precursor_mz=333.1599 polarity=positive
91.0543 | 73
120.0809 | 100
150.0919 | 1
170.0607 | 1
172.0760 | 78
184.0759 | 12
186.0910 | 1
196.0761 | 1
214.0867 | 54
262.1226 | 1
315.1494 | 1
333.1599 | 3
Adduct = [M+H]+
Formula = C21H20N2O2
Precursor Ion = C21H21N2O2+
Fragments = 172.0760 C11H10NO+, 120.0809 C8H10N+, 91.0543 C7H7+
Class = Organoheterocyclic compounds > Benzoxazines
Smiles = CC(=O)Nc1cccc2ccc3c(c12)CN(Cc1ccccc1)CO3
Instrument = Orbitrap ID-X
Collision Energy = NCE 30%
